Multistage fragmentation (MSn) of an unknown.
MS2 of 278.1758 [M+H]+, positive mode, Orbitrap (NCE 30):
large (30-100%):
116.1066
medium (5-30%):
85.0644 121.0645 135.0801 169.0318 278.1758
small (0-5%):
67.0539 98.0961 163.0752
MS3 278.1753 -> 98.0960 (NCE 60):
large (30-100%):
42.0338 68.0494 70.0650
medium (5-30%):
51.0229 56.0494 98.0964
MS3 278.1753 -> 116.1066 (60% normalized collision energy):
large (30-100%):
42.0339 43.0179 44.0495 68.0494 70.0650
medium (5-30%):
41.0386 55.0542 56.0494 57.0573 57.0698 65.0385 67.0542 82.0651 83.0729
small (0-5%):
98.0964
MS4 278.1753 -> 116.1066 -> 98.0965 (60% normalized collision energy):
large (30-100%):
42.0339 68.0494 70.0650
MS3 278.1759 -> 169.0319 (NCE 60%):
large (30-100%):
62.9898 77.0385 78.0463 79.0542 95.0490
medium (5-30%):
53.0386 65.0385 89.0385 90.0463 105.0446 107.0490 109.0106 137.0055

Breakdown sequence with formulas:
C16H24NO3+ -(C10H12O3)-> C6H12N+
C16H24NO3+ -(C10H10O2)-> C6H14NO+ -(H2O)-> C6H12N+
Question: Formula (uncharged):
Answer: C16H23NO3
Question: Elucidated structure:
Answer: COc1cccc(CCC(=O)N(C)CC2CCCO2)c1
